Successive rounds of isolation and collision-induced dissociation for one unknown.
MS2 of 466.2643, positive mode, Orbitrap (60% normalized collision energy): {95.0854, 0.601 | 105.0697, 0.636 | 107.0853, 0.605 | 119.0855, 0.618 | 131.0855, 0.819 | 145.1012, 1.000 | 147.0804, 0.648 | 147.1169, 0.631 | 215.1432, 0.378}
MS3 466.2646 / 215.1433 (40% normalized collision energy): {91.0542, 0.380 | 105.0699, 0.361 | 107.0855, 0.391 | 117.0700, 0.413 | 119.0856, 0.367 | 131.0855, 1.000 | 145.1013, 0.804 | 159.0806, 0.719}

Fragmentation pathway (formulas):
C21H40NO10+, minus C6H21NO9 gives C15H19O+
{"adduct": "[M+NH4]+", "formula": "C21H36O10", "name": "Atractyloside A", "smiles": "CC(C)(OC1OC(CO)C(O)C(O)C1O)C1CCC(O)(CO)C2CC(=O)C(C)(O)C2C1", "reported_from": "Atractylodes lancea, Atractylodes japonica, Atractylodes macrocephala"}
